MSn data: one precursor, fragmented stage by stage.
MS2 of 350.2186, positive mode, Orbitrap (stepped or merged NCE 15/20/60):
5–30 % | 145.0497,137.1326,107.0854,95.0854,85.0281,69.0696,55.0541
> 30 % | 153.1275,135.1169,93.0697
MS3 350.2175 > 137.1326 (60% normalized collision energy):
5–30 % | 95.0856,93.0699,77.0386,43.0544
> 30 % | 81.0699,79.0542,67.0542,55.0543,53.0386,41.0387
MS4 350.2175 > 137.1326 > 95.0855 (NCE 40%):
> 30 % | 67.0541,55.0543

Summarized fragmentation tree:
C16H32NO7+ -(C6H15NO7)-> C10H17+ -(C3H6)-> C7H11+
adduct: [M+NH4]+
formula: C16H28O7
class: Prenol lipids / Terpene glycosides
np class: Terpenoids > Monoterpenoids
name: Rosiridin
smiles: CC(C)=CCC(O)C(C)=CCOC1OC(CO)C(O)C(O)C1O
